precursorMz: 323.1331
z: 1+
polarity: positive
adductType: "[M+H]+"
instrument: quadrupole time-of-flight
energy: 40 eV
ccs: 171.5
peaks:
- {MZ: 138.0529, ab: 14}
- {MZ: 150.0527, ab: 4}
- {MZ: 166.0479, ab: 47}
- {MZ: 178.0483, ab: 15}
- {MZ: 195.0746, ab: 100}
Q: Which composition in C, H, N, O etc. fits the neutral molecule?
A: C12H17F3N4O3
Q: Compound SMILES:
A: NC(=O)C1CN(CC(=O)N2CCNC(=O)C2)CC1C(F)(F)F
Q: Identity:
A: (3S,4S)-1-[2-oxo-2-(3-oxopiperazin-1-yl)ethyl]-4-(trifluoromethyl)pyrrolidine-3-carboxamide
